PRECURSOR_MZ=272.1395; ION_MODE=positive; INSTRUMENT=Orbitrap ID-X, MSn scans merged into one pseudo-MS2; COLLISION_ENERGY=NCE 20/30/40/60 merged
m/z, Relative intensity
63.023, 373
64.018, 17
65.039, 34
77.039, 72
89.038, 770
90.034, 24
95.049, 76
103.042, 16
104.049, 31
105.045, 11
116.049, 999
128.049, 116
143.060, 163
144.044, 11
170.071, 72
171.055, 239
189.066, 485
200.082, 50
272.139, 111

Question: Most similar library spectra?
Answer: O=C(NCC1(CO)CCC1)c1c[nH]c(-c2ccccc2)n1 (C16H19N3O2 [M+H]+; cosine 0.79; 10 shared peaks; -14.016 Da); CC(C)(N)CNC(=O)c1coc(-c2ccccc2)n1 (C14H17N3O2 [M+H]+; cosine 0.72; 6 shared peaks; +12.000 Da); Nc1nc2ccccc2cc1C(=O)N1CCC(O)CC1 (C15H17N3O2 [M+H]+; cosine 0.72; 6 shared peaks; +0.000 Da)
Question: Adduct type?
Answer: [M+H]+
Question: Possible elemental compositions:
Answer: C15H17N3O2 (+0.5 ppm), C10H20F3N3S (-2.9 ppm), C7H21N5O4S (+2.9 ppm), C12H18FN3O3 (-3.7 ppm); 9 CHNOPSFCl formulas within 5 ppm
Question: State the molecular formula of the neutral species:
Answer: C15H17N3O2
Question: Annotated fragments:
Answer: 200.082 C11H10N3O+, 171.055 C10H7N2O+, 170.071 C10H8N3+, 143.060 C9H7N2+, 128.049 C9H6N+, 95.049 C6H7O+, 77.039 C6H5+, 65.039 C5H5+
Question: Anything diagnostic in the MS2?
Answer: 77.039 = phenyl
Question: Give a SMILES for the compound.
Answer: CC1(CNC(=O)c2cnc(-c3ccccc3)[nH]2)COC1
